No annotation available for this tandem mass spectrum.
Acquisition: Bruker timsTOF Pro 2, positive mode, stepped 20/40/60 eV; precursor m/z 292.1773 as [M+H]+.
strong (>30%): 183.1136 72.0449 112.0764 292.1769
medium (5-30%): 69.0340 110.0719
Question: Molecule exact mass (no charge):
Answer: 291.1695
Question: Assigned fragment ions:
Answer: 183.1136 C9H15N2O2+, 112.0764 C6H10NO+, 110.0719 C5H8N3+, 72.0449 C3H6NO+, 69.0340 C4H5O+
Question: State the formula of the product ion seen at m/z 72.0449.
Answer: C3H6NO+
Question: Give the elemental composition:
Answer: C14H21N5O2
Question: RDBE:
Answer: 7
Question: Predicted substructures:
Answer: amide, lactam
Question: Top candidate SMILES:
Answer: CC1CC(=O)NC(C(=O)NCCn2cnnc2C2CC2)C1
